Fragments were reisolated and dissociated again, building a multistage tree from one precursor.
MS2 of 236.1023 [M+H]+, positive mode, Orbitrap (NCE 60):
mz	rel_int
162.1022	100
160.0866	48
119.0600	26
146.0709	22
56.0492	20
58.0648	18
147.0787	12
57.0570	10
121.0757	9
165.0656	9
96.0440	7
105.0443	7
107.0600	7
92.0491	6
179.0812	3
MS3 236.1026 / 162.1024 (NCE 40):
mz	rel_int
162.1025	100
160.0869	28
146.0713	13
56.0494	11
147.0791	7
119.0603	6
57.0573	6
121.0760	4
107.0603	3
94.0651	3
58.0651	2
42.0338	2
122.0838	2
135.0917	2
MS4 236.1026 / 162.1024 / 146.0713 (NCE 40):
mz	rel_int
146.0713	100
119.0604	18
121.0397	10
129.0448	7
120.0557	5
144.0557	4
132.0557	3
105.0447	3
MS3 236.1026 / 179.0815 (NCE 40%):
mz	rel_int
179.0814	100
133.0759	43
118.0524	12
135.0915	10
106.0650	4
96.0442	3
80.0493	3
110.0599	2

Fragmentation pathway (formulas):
C11H14N3O3+, minus C2H2O3 gives C9H12N3+, minus CH4 gives C8H8N3+
C11H14N3O3+, minus C2H3NO gives C9H11N2O2+
What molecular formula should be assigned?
C11H13N3O3
Suggested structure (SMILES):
CN1CCN(c2cccc(C(=O)O)n2)CC1=O
